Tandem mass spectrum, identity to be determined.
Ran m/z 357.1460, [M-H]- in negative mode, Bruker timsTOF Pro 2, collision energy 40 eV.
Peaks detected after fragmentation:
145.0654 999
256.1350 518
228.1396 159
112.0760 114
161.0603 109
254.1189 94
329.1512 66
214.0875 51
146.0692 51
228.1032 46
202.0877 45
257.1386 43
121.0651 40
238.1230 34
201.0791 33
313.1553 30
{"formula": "C19H22N2O5", "groups": "carboxylic acid; amide; benzene ring; piperidine; furan", "smiles": "CNC(=O)C1CCC(C(=O)O)N(C(=O)c2coc3cc(C)c(C)cc23)C1"}
